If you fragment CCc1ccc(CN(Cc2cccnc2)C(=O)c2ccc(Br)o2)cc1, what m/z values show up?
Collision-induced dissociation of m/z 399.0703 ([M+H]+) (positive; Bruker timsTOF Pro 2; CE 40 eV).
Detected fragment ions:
94.0658 (100) C6H8N+;
119.0863 (92) C9H11+;
107.0612 (14) C6H7N2+;
91.0549 (14) C7H7+;
93.0579 (11) C6H7N+;
172.9240 (9) C5H2BrO2+;
135.0560 (8) C7H7N2O+;
130.0658 (8) C9H8N+;
237.9866 (7);
399.0702 (5) C20H20BrN2O2+;
117.0706 (5) C9H9+;
158.0609 (5) C10H8NO+;
280.9832 (4);
92.0519 (4) C6H6N+
Ion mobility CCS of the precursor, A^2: 188.7
